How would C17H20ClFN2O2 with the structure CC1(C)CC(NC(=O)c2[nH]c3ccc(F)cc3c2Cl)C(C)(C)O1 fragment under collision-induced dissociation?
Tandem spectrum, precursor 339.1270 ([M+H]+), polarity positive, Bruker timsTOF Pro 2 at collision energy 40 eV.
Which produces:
195.996 <100>
213.026 <40>
109.101 <34>
126.128 <34>
86.095 <29>
181.004 <20>
150.037 <18>
CCS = 176.3
